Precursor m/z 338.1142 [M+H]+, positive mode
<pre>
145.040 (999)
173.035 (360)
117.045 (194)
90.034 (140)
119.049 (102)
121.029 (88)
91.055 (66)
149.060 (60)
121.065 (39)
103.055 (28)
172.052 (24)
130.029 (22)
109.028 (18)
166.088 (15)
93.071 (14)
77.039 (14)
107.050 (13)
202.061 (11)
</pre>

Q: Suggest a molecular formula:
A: C18H15N3O4
Q: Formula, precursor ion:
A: C18H16N3O4+
Q: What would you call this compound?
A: N-[(2,3-dihydro-1,4-benzodioxin-2-yl)methyl]-4-oxo-3,4-dihydrophthalazine-1-carboxamide
Q: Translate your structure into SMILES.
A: O=C(NCC1COc2ccccc2O1)c1n[nH]c(=O)c2ccccc12
Q: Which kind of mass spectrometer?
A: Bruker timsTOF Pro 2
Q: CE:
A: 40 eV
Q: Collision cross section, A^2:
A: 171.1
